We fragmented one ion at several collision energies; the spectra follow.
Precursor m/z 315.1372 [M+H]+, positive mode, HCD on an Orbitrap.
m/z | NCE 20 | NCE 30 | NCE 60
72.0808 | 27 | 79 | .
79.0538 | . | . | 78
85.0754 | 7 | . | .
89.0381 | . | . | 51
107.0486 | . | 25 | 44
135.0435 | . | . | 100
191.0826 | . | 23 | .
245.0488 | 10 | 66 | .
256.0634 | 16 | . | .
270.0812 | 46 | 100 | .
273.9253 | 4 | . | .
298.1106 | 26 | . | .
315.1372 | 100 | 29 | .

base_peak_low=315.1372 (C14H23N2O4S+); base_peak_high=135.0435 (C8H7O2+)
Give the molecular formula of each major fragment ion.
298.1106 C14H20NO4S+, 270.0812 C12H16NO4S+, 256.0634 C11H14NO4S+, 135.0435 C8H7O2+, 107.0486 C7H7O+, 89.0381 C7H5+, 79.0538 C6H7+, 72.0808 C4H10N+
Anyone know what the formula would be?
C14H22N2O4S
Molecular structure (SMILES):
CCOC(=O)Cc1cccc(S(=O)(=O)NC(C)CCN)c1
